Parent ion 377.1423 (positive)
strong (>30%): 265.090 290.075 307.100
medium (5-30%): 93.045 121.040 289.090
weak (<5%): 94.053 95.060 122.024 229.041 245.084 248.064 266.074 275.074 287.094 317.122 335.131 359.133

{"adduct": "[M+H]+", "candidate_formulas": "C18H18F2N4O3 (+0.9 ppm), C13H27ClFN2O5P (+5.3 ppm), C17H20N4O6 (-8.7 ppm); 114 CHNOPSFCl formulas within 10 ppm", "formula": "C18H18F2N4O3", "fragments": "307.100 C14H13F2N4O2+, 290.075 C14H10F2N3O2+, 289.090 C14H11F2N4O+, 287.094 C14H12FN4O2+, 265.090 C12H11F2N4O+, 248.064 C12H8F2N3O+, 121.040 C6H5N2O+, 93.045 C5H5N2+", "name": "N-(5-acetamido-2,4-difluorophenyl)-2-(2-methylpropanamido)pyridine-4-carboxamide", "smiles": "CC(=O)Nc1cc(NC(=O)c2ccnc(NC(=O)C(C)C)c2)c(F)cc1F", "instrument": "Bruker timsTOF Pro 2", "collision_energy": "40 eV", "ccs": "181.4"}
